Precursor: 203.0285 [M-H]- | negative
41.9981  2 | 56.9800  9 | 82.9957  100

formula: C10H8N2OS
diagnostic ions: 41.9981 = cyanate
class: Thiophenes / Thiophene carboxylic acids and derivatives
smiles: O=C(Nc1cccnc1)c1cccs1
instrument: Orbitrap ID-X
collision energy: NCE 60
